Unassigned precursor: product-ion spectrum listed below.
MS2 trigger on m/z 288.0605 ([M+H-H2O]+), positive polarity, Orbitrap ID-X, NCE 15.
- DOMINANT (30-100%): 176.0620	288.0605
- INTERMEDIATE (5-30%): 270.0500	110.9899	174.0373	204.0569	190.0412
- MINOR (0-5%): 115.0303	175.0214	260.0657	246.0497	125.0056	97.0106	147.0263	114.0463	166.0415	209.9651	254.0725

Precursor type [M+H-H2O]+; M(neutral) = 288.0605 + 17.0033 = 305.0638 Da.
Within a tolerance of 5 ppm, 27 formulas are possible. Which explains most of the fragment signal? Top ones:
C15H16NO2PS -0.5 ppm, 100%
C14H12FN3O2S +1.2 ppm, 100%
C7H20N3O4PS2 +1.7 ppm, 87%
C11H13F2N3O3S -2.6 ppm, 98%
Tie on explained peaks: C14H12FN3O2S vs C15H16NO2PS. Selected C14H12FN3O2S at +1.2 ppm, RDBE 10.
Subformula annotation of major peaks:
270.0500 C14H9FN3S+, loss of water (H2O)
260.0657 C13H11FN3S+, loss of carbon monoxide (CO)
204.0569 C10H7FN3O+, loss of C4H4S
176.0620 C9H7FN3+, loss of C5H4OS
175.0214 C10H7OS+, loss of C4H4FN3
174.0373 C10H8NS+, loss of C4H3FN2O
Identified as 2-[(5-fluoropyrimidin-2-yl)amino]-1-[5-(thiophen-2-yl)furan-2-yl]ethan-1-ol (C14H12FN3O2S); SMILES: OC(CNc1ncc(F)cn1)c1ccc(-c2cccs2)o1
